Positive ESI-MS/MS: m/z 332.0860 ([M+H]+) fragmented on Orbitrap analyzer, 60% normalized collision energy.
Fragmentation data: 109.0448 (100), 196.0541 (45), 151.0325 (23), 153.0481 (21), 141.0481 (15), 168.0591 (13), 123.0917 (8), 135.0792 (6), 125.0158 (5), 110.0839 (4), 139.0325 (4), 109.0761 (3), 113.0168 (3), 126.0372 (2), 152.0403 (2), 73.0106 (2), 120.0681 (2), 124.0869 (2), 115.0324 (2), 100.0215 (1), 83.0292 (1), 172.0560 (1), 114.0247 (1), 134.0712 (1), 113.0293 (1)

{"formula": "C16H14FN3O2S", "smiles": "Cc1nc2scc(C)n2c(=O)c1NC(=O)Cc1ccc(F)cc1"}
